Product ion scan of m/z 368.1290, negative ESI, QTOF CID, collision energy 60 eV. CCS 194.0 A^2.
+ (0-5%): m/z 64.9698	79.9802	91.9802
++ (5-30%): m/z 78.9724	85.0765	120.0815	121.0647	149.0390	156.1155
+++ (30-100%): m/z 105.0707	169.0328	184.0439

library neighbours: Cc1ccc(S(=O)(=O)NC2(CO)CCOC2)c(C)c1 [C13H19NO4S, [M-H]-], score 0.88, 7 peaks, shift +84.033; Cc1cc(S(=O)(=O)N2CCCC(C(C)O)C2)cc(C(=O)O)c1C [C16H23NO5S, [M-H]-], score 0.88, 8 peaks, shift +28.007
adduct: [M-H]-
candidate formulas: C16H23N3O5S (+1.2 ppm), C19H28ClNS2 (+3.0 ppm), C13H21F6NO4 (-3.3 ppm), C10H21F2N9S2 (+9.0 ppm), C18H25FNO2PS (+9.5 ppm); 87 CHNOPSFCl formulas within 10 ppm
formula: C16H23N3O5S
precursor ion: C16H22N3O5S-
smiles: CCNC(=O)N1CCN(S(=O)(=O)c2cc(C(=O)O)cc(C)c2C)CC1
